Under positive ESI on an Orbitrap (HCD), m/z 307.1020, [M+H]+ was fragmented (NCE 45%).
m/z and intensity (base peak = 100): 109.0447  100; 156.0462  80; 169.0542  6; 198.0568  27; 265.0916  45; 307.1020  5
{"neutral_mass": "306.0951", "precursor_ion": "C14H16FN4OS+", "fragments": "265.0916 C12H14FN4S+, 198.0568 C7H10N4OS+, 169.0542 C6H9N4S+, 156.0462 C5H8N4S+, 109.0447 C7H6F+", "neutral_losses": "C2H2O (ketene) to 265.0916", "formula": "C14H15FN4OS", "rdbe": "9", "name": "8-acetyl-5,6,7,8-tetrahydro[1,2,4]triazolo[4,3-a]pyrimidin-3-yl 4-fluorobenzyl sulfide", "smiles": "CC(=O)N1CCCn2c(SCc3ccc(F)cc3)nnc21"}
